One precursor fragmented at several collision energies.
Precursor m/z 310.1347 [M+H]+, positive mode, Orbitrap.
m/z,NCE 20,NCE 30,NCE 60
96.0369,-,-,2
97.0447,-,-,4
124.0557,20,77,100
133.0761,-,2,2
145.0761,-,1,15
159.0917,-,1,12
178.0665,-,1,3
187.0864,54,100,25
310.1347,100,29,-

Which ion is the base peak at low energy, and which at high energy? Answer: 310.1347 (C18H17FN3O+) and 124.0557 (C7H7FN+), respectively.
Q: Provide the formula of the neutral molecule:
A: C18H16FN3O
Q: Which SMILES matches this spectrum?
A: C1C(=O)N(c2ccc(F)cc2)CC1c1nc2ccccc2n1C
